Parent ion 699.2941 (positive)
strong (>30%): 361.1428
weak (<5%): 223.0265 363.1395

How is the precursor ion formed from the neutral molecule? [2M+Na]+
Candidate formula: C14H22N6O2S
Best-matching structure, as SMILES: CCc1nn(C)c(CC)c1S(=O)(=O)NC1CCCn2ncnc21
Instrument: Bruker timsTOF Pro 2
Energy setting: 20/40/60 eV combined
CCS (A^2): 258.5
